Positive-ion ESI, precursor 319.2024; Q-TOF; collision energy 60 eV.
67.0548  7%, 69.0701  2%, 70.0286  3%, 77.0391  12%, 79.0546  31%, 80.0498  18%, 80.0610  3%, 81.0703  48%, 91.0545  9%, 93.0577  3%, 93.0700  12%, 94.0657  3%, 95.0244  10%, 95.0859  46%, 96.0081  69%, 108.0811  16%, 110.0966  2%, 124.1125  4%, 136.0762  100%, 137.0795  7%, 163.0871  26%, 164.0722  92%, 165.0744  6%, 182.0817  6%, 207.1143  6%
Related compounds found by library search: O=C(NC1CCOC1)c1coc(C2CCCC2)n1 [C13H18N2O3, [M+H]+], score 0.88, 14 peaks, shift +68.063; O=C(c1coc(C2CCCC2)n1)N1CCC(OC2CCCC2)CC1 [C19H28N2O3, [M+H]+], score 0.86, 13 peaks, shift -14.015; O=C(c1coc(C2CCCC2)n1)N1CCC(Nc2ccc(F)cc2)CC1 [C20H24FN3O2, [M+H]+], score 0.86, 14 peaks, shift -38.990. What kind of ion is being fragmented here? [M+H]+. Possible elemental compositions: C18H26N2O3 (+2.5 ppm), C18H26F4 (-6.1 ppm), C15H27F5O (-9.7 ppm); 17 CHNOPSFCl formulas within 10 ppm. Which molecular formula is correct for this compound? C18H26N2O3. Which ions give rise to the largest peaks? 164.0722 C9H10NO2+, 136.0762 C8H10NO+, 96.0081 C4H2NO2+. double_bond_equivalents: 7. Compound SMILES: O=C(c1coc(C2CCCC2)n1)N1CCOC2(CCCCC2)C1. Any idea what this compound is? 4-(2-cyclopentyl-1,3-oxazole-4-carbonyl)-1-oxa-4-azaspiro[5.5]undecane.
